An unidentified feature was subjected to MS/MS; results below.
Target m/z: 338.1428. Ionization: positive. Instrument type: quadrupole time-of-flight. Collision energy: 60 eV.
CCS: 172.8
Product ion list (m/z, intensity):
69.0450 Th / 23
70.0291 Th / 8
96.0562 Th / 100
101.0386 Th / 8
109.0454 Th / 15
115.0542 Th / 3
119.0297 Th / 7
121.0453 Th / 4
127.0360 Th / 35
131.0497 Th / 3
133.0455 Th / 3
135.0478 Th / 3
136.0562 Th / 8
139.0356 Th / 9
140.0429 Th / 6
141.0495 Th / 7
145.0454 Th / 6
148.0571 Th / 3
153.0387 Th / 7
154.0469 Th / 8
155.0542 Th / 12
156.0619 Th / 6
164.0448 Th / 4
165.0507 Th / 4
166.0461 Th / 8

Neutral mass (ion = [M+H]+): 338.1428 - 1.0073 = 337.1355 Da.
My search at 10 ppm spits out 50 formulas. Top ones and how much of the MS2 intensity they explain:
C10H23N7O2S2 +0.2 ppm, 89%
C15H17F2N5O2 +1.5 ppm, 100%
C12H18F3N5O3 -1.9 ppm, 89%
Second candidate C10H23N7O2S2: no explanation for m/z 109.0454. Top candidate C15H17F2N5O2: C7H6F+.
Fragment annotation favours C15H17F2N5O2, with a +1.5 ppm error and RDBE of 9.
Main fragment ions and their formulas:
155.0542 C8H7F2N+, loss of C7H11N4O2
127.0360 C7H5F2+, loss of C8H13N5O2
109.0454 C7H6F+, loss of C8H12FN5O2; fluorobenzyl
96.0562 C4H6N3+, loss of C11H12F2N2O2
69.0450 C3H5N2+, loss of C12H13F2N3O2
Our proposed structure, Fc1ccc(C2CN(C(=O)NCc3ncn(C)n3)CCO2)cc1F, matches the formula C15H17F2N5O2.
Stereochemistry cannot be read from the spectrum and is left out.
